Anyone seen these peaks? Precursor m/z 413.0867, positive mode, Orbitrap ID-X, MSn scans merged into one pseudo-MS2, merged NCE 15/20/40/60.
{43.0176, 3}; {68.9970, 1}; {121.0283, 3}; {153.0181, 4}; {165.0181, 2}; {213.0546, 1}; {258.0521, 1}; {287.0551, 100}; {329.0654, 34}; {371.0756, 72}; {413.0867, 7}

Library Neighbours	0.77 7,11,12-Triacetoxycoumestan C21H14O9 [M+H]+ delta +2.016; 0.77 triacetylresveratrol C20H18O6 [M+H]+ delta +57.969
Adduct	[M+H]+
Neutral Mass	412.0794
Formula	C21H16O9
Diagnostic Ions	153.0181 = flavonoid A-ring RDA ion (1,3A+)
Class	Phenylpropanoids and polyketides > Flavonoids
Np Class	Shikimates and Phenylpropanoids > Flavonoids
Smiles	CC(=O)Oc1ccc(-c2oc3cc(OC(C)=O)cc(O)c3c(=O)c2OC(C)=O)cc1
Name	3,7,4'-Tri-O-Acetyl Kaempferol
Reported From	Tetrapanax papyrifer
